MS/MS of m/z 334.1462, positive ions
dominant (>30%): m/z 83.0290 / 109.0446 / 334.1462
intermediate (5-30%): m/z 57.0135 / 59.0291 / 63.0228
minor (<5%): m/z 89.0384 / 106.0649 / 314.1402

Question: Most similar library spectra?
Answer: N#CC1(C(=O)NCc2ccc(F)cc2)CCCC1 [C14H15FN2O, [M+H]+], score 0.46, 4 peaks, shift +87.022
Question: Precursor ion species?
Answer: [M+H]+
Question: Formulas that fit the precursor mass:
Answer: C19H16FN5 (-0.2 ppm), C12H26Cl2FN3O2 (+0.9 ppm), C11H26ClFN3O3P (+1.5 ppm), C11H20FN7O2S (+1.8 ppm); 25 CHNOPSFCl formulas within 5 ppm
Question: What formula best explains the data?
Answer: C19H16FN5
Question: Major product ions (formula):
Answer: 109.0446 C7H6F+; 89.0384 C7H5+
Question: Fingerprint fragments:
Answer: 109.0446 = fluorobenzyl
Question: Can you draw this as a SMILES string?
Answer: Cc1ccccc1-n1ncc2c(NCc3ccc(F)cc3)ncnc21
Question: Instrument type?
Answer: Orbitrap ID-X, MSn scans merged into one pseudo-MS2
Question: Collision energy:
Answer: stepped or merged NCE 20/40/45/60
